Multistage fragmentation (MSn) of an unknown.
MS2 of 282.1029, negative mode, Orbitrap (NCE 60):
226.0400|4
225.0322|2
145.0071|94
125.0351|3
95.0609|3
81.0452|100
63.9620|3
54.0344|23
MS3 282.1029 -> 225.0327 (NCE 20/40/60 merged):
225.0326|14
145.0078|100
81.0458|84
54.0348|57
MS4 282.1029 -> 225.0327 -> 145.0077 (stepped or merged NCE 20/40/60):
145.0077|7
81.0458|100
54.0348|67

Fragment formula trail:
C11H16N5O2S- -(C4H9)-> C7H7N5O2S- -(C3H2N3)-> C4H5N2O2S-
Which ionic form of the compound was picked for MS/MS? [M-H]-. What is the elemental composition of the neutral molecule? C11H17N5O2S. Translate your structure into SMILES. Cn1nccc1S(=O)(=O)Nc1cnn(C(C)(C)C)c1.
